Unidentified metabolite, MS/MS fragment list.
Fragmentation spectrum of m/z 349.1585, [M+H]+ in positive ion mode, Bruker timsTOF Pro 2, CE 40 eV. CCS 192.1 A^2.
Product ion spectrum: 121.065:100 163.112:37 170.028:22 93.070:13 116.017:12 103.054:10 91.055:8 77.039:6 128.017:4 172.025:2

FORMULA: C18H24N2O3S
GROUPS: amide, benzene ring, thiazole
SMILES: Cc1csc(=O)n1CCC(=O)NC(C)c1cccc(OC(C)C)c1
NAME: 3-(4-methyl-2-oxo-2,3-dihydro-1,3-thiazol-3-yl)-N-{1-[3-(propan-2-yloxy)phenyl]ethyl}propanamide
